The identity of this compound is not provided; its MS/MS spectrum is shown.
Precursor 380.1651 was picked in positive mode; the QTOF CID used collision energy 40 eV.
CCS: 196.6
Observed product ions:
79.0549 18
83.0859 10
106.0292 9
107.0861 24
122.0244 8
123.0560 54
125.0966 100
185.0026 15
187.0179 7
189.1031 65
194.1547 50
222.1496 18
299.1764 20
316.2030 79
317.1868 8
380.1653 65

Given [M+H]+, one obtains M = 380.1651 - 1.0073 = 379.1578 Da.
Neutral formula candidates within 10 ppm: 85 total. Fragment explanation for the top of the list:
C13H20F3N7O3 -0.4 ppm, 75%
C17H23FN5O2P +1.3 ppm, 82%
C14H24F2N5O3P -1.7 ppm, 82%
C16H19F2N7O2 +2.6 ppm, 75%
C18H25N3O4S +3.3 ppm, 100%
The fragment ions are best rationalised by C18H25N3O4S (delta +3.3 ppm, RDBE 8).
Assign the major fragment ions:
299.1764 C18H23N2O2+, loss of H3NO2S
194.1547 C12H20NO+, loss of C6H6N2O3S
189.1031 C11H13N2O+, loss of C7H13NO3S
125.0966 C8H13O+, loss of C10H13N3O3S
107.0861 C8H11+, loss of C10H15N3O4S
Bond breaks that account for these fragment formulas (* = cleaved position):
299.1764 *c1ccc(C(=O)N2CC(C)(C)OC3(CC4CCC3C4)C2)cn1
194.1547 *N1CC(C)(C)OC2(CC3CCC2C3)C1
125.0966 *CC1(O*)CC2CCC1C2
107.0861 *CC1(*)CC2CCC1C2
The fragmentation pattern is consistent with CC1(C)CN(C(=O)c2ccc(S(N)(=O)=O)nc2)CC2(CC3CCC2C3)O1, formula C18H25N3O4S.
